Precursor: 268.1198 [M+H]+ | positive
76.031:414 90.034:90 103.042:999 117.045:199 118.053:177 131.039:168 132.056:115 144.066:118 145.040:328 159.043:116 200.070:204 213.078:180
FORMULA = C14H13N5O
PRECURSOR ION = C14H14N5O+
GROUPS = nitrile, benzene ring, pyrimidine
SMILES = CCCc1nc2c3ccccc3n(CC#N)c(=O)n2n1
INSTRUMENT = Bruker timsTOF Pro 2
COLLISION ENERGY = 60 eV
CCS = 163.3
